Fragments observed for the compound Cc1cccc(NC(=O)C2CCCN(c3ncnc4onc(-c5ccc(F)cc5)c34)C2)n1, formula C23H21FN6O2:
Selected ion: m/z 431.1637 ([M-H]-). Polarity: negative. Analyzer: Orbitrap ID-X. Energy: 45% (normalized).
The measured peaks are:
Big peaks (> 30 %): [107.061]
Mid-size peaks (5–30 %): [311.094 297.115 255.068 229.052]
